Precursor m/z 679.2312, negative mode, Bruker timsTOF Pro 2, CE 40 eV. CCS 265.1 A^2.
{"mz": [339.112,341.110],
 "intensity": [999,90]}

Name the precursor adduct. [2M-H]-. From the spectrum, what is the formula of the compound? C16H21ClN2O4. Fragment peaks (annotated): 339.112 C16H20ClN2O4-.
